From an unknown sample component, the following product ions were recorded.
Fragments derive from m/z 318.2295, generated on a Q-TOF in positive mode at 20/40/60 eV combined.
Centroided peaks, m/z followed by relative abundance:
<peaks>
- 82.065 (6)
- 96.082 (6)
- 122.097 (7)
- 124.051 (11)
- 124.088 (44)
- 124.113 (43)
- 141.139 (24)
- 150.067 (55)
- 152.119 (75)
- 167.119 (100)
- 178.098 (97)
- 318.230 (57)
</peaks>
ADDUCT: [M+H]+
FORMULA: C17H27N5O
SMILES: Cn1nc(C2CCC2)cc1NC(=O)NC1CCN(C2CC2)CC1
